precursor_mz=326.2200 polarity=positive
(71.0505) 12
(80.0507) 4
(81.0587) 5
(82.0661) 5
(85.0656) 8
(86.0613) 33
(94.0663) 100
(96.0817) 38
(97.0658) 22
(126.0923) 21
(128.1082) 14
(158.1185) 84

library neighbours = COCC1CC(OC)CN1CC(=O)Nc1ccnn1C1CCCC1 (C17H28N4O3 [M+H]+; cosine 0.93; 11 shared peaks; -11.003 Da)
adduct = [M+H]+
candidate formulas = C13H24FN9 (-3.5 ppm), C15H27N5O3 (+4.1 ppm), C12H29ClFN7 (-9.2 ppm); 15 CHNOPSFCl formulas within 10 ppm
formula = C15H27N5O3
fragments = 158.1185 C8H16NO2+, 97.0658 C6H9O+, 96.0817 C6H10N+, 94.0663 C6H8N+, 86.0613 C4H8NO+
smiles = COCC1CC(OC)CN1Cc1nnnn1CC1CCOCC1
instrument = Bruker timsTOF Pro 2
collision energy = 60 eV
ccs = 180.3
